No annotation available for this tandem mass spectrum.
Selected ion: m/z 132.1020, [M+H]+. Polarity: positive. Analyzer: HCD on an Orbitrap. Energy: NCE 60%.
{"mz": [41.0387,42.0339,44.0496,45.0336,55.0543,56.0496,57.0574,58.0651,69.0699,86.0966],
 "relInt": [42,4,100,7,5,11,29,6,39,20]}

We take [M+H]+, so the intact neutral weighs 132.1020 - 1.0073 = 131.0947 Da.
Unambiguously C6H13NO2: the only formula within 5 ppm (+0.7 ppm, RDBE 1).
Proposed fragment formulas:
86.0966 C5H12N+, loss of formic acid (or H2O + CO) (CH2O2); leucine/isoleucine immonium
69.0699 C5H9+, loss of CH5NO2
58.0651 C3H8N+, loss of C3H6O2
57.0574 C3H7N+, loss of C3H7O2
56.0496 C3H6N+, loss of C3H8O2
55.0543 C4H7+, loss of C2H7NO2
44.0496 C2H6N+, loss of C4H8O2
42.0339 C2H4N+, loss of C4H10O2
41.0387 C3H5+, loss of C3H9NO2
What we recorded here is D-Isoleucine, with formula C6H13NO2 and SMILES O=C(O)C(N)C(C)CC.
What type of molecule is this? Organic acids and derivatives > Carboxylic acids and derivatives > Amino acids, peptides, and analogues
Which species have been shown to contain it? Caenorhabditis elegans, Homo sapiens, Escherichia coli and others
